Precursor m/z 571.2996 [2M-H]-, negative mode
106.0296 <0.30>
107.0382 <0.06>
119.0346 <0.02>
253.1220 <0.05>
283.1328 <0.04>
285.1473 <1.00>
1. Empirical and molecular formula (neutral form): C14H18N6O
2. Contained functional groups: nitrile; pyrazole
3. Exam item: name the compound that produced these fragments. 5-({[(2S,3R)-2-(1-ethyl-1H-pyrazol-4-yl)oxolan-3-yl]methyl}amino)-1H-pyrazole-4-carbonitrile
4. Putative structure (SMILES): CCn1cc(C2OCCC2CNc2[nH]ncc2C#N)cn1
5. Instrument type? Bruker timsTOF Pro 2
6. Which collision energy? 60 eV
7. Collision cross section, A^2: 231.7
